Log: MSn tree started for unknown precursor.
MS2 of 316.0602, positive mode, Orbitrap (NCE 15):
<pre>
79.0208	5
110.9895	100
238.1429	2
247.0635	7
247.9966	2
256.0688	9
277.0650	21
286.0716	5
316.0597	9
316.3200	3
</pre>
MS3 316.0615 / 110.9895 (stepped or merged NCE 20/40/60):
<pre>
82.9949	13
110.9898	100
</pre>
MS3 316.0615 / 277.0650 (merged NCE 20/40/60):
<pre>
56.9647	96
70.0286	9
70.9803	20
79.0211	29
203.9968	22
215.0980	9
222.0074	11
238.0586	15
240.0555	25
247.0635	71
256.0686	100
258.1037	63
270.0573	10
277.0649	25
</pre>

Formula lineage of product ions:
C14H13F3NO2S+, minus C9H10F3NO gives C5H3OS+
Adduct: [M+H]+
Formula: C14H12F3NO2S
Smiles: c1c(C(F)(F)F)ccc(OCC)c1NC(=O)c1cccs1
